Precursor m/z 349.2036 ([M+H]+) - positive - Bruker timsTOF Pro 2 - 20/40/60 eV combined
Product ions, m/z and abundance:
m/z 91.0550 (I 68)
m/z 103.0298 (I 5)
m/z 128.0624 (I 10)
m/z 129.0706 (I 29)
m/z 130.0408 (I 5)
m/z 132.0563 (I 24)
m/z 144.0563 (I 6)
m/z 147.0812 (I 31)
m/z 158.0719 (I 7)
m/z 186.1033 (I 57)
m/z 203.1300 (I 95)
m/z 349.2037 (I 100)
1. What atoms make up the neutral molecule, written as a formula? C21H24N4O
2. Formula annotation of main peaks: 203.1300 C11H15N4+, 186.1033 C11H12N3+, 91.0550 C7H7+
3. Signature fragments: 91.0550 = benzyl/tropylium
4. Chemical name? 5-({[(2R)-1-(4-phenylbutanoyl)pyrrolidin-2-yl]methyl}amino)pyridine-2-carbonitrile
5. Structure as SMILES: N#Cc1ccc(NCC2CCCN2C(=O)CCCc2ccccc2)cn1
